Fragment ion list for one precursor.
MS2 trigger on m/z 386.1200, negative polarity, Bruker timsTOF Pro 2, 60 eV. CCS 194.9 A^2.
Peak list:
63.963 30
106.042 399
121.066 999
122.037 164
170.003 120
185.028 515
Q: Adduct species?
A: [M+Cl]-
Q: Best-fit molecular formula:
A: C18H25NO4S
Q: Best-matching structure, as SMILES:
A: COc1ccc(S(=O)(=O)N2CC3(CCOCC3)C2C2CC2)c(C)c1
